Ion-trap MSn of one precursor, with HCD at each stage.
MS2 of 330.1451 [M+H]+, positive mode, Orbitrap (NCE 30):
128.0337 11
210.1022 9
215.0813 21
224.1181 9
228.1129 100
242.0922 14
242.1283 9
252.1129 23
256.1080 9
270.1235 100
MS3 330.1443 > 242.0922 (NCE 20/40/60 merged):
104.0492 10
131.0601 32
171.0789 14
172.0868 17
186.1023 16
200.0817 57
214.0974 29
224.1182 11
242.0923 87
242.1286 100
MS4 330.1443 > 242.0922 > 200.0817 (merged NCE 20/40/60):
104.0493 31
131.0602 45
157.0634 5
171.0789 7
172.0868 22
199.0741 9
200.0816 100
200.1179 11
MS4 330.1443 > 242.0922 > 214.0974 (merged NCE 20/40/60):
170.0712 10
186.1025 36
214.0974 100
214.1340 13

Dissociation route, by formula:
C17H20N3O4+ -(C4H8O2)-> C13H12N3O2+ -(C2H2O)-> C11H10N3O+
C17H20N3O4+ -(C4H8O2)-> C13H12N3O2+ -(CO)-> C12H12N3O+
- Proposed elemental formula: C17H19N3O4
- Give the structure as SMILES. COCC(=O)N1CCCc2ccc(NC(=O)c3cc(C)on3)cc21
